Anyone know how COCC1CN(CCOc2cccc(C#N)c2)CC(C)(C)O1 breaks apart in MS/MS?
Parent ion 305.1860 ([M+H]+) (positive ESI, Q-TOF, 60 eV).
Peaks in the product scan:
77.039 / 109; 82.065 / 241; 84.081 / 999; 91.054 / 503; 96.081 / 272; 102.034 / 446; 108.081 / 116; 112.112 / 163; 116.050 / 365; 117.057 / 216; 118.065 / 236; 146.060 / 113
CCS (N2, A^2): 180.6
